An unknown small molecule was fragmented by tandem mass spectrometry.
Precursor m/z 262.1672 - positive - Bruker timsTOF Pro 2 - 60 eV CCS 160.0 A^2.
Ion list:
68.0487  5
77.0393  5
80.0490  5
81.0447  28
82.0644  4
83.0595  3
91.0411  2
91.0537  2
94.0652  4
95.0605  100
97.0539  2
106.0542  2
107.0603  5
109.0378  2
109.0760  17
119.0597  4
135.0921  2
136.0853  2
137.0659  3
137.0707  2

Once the [M+H]+ adduct is accounted for, M = 262.1672 - 1.0073 = 261.1599 Da.
Against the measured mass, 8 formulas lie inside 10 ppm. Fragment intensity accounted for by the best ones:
C10H20FN5O2 -0.7 ppm, 89%
C11H24N3O2P -2.6 ppm, 87%
C12H24ClN3O -3.3 ppm, 8%
C13H19N5O +3.7 ppm, 98%
C10H23N5OS -9.2 ppm, 85%
C13H19N5O explains the most fragment signal, so it is taken as the formula (+3.7 ppm, 7 rings plus double bonds).
What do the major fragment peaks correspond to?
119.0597 C7H7N2+, loss of C6H13N3O
109.0760 C6H9N2+, loss of C7H11N3O
107.0603 C6H7N2+, loss of C7H13N3O
95.0605 C5H7N2+, loss of C8H13N3O
94.0652 C6H8N+, loss of C7H12N4O
82.0644 C5H8N+, loss of C8H12N4O
81.0447 C4H5N2+, loss of C9H15N3O
80.0490 C5H6N+, loss of C8H14N4O
68.0487 C4H6N+, loss of C9H14N4O
So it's Cn1cc(C2OCCCC2NCc2cc[nH]n2)cn1, which fits C13H19N5O.
